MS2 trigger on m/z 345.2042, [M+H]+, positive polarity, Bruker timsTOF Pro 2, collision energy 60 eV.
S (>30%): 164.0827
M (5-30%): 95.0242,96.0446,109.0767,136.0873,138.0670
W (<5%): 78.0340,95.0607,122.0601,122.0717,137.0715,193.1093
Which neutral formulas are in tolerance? C17H24N6O2 (+2.5 ppm), C12H24F4N6O (+6.3 ppm), C22H24N4 (-9.2 ppm); 38 CHNOPSFCl formulas within 10 ppm. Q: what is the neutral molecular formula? C17H24N6O2. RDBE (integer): 9. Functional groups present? amide, piperazine, pyrazole, pyrimidine. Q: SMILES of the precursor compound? CCOc1ccnc(N2CCN(C(=O)CCCn3cccn3)CC2)n1.
